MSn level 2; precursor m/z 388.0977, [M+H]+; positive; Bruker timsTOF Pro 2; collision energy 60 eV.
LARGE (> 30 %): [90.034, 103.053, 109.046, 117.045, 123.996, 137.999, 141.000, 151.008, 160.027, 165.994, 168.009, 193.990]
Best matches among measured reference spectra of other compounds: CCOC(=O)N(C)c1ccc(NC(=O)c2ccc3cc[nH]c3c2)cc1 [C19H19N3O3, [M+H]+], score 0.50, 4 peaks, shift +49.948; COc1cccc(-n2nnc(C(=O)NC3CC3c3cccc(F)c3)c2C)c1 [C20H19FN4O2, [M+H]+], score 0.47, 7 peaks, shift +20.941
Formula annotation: C18H15ClFN5O2
Q: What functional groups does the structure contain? amide; methoxy; benzene ring; aryl fluoride; aryl chloride
Give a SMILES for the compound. n1nncn1-c1cc(OC)c(C(=O)NC2CC2c2cccc(F)c2)cc1Cl
Give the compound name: 5-chloro-N-[2-(3-fluorophenyl)cyclopropyl]-2-methoxy-4-(1H-1,2,3,4-tetrazol-1-yl)benzamide
